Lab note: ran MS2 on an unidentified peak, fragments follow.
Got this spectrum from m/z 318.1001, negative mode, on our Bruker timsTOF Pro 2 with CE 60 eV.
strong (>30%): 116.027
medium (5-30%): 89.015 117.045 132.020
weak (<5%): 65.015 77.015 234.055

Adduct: [M-H]-
Neutral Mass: 319.1069
Precursor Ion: C17H12N5O2-
Fragments: 132.020 C6H2N3O-, 117.045 C7H5N2-, 116.027 C6H2N3-, 89.015 C5HN2-
Formula: C17H13N5O2
Rdbe: 14
Groups: amide, nitrile, benzene ring
Smiles: N#Cc1c[nH]c(-c2nc(-c3ccc(C(=O)NC4CC4)cc3)no2)c1
